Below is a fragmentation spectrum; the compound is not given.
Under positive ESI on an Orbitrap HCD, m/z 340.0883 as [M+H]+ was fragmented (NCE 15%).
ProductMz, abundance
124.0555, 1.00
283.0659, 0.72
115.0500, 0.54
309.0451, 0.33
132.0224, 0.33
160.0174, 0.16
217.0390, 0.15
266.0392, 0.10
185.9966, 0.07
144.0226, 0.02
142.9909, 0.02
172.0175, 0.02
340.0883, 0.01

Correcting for [M+H]+, the parent compound comes out at 340.0883 - 1.0073 = 339.0810 Da.
48 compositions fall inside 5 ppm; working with C13H14FN5O3S (+2.6 ppm; RDBE 9).
Fragment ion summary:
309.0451 C12H10FN4O3S+, loss of methylamine (CH5N)
283.0659 C11H12FN4O2S+, loss of C2H3NO
132.0224 C3H6N3OS+, loss of C10H9FN2O2
124.0555 C7H7FN+, loss of C6H8N4O3S
115.0500 C4H7N2O2+, loss of C9H8FN3OS
These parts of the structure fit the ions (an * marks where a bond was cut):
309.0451 *C(=O)NC(=O)CSc1nnc(CNc2ccc(F)cc2)o1
283.0659 *NC(=O)CSc1nnc(CNc2ccc(F)cc2)o1
132.0224 *NCc1nnc(S*)o1
124.0555 *CNc1ccc(F)cc1
Which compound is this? N-[({5-[(4-fluoroanilino)methyl]-1,3,4-oxadiazol-2-yl}sulfanyl)acetyl]-N'-methylurea, C13H14FN5O3S, SMILES CNC(=O)NC(=O)CSc1nnc(CNc2ccc(F)cc2)o1.
